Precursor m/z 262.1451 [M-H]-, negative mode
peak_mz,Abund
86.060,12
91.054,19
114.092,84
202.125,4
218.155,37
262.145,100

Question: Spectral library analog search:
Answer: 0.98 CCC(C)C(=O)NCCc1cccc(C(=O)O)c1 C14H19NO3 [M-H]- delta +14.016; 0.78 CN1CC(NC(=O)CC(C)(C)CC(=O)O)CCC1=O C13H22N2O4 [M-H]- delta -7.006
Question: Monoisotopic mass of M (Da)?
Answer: 263.1521
Question: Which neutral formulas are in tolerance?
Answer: C15H21NO3 (+0.9 ppm), C13H23F2NS (+1.7 ppm), C8H21N7OS (-1.7 ppm); 8 CHNOPSFCl formulas within 10 ppm
Question: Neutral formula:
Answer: C15H21NO3
Question: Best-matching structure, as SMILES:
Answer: CCC(CC)C(=O)NCCc1cccc(C(=O)O)c1
Question: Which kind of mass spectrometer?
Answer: Bruker timsTOF Pro 2
Question: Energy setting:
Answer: 20 eV
Question: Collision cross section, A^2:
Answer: 170.2
